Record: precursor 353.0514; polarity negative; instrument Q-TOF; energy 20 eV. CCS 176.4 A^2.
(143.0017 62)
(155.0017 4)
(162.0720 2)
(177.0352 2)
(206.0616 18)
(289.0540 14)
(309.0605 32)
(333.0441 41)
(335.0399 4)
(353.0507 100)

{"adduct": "[M-H]-", "neutral_mass": "354.0583", "formula": "C16H13ClF2N2O3", "smiles": "O=C(O)C1CN(C(=O)c2cc(Cl)c[nH]2)CC1c1ccc(F)cc1F", "name": "(3R,4S)-1-(4-chloro-1H-pyrrole-2-carbonyl)-4-(2,4-difluorophenyl)pyrrolidine-3-carboxylic acid"}
